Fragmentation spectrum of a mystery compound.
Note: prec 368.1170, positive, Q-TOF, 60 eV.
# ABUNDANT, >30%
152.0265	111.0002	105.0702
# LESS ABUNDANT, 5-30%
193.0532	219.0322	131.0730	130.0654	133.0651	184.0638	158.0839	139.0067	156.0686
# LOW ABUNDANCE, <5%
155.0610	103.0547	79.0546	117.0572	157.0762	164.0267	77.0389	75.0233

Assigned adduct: [M+H]+. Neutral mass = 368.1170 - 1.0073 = 367.1097 Da.
Mass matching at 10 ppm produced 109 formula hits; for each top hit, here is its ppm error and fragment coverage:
C13H18ClN9S +0.8 ppm, 100%
C15H15F2N5O4 +1.4 ppm, 100%
C20H18ClN3O2 +2.6 ppm, 100%
C19H18N3O3P +3.1 ppm, 100%
Fragment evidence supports C20H18ClN3O2 and C13H18ClN9S equally; accepted formula C20H18ClN3O2 at +2.6 ppm with RDBE 13.
Given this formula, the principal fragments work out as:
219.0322 C11H8ClN2O+, loss of C9H11NO
193.0532 C10H10ClN2+, loss of C10H9NO2
158.0839 C10H10N2+, loss of C10H9ClNO2
156.0686 C10H8N2+, loss of C10H11ClNO2
133.0651 C9H9O+, loss of C11H10ClN3O
131.0730 C9H9N+, loss of C11H10ClN2O2
130.0654 C9H8N+, loss of C11H11ClN2O2
111.0002 C6H4Cl+, loss of C14H15N3O2
105.0702 C8H9+, loss of C12H10ClN3O2
Each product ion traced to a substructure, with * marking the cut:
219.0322 *C(=O)c1cnn(-c2ccccc2Cl)c1C
193.0532 *c1cnn(-c2ccccc2Cl)c1C
158.0839 *c1ccccc1-n1ncc(*)c1C
156.0686 *c1ccccc1-n1ncc(*)c1C
Result: 1-(2-chlorophenyl)-N-(3,4-dihydro-2H-1-benzopyran-4-yl)-5-methyl-1H-pyrazole-4-carboxamide | C20H18ClN3O2 | Cc1c(C(=O)NC2CCOc3ccccc32)cnn1-c1ccccc1Cl
